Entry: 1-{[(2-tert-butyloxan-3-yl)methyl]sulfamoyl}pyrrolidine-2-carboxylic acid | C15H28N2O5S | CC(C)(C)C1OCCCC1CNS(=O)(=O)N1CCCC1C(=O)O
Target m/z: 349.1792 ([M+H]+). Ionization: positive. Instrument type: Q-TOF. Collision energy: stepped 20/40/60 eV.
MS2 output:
MAJOR (30-100%) | 114.0553 [C5H8NO2+], 149.0382 [C4H9N2O2S+], 150.0226 [C4H8NO3S+], 155.1434 [C10H19O+], 195.0437 [C5H11N2O4S+], 207.0436 [C6H11N2O4S+]
MODERATE (5-30%) | 68.0501 [C4H6N+], 70.0658 [C4H8N+], 71.0498 [C4H7O+], 81.0704 [C6H9+], 87.0809 [C5H11O+], 95.0860 [C7H11+], 99.0809 [C6H11O+], 116.0711 [C5H10NO2+], 161.0382 [C5H9N2O2S+], 303.1739 [C14H27N2O3S+], 349.1794 [C15H29N2O5S+]
MINOR (0-5%) | 134.0275 [C4H8NO2S+], 137.1328 [C10H17+], 331.1692 [C15H27N2O4S+]
Collision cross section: 176.7
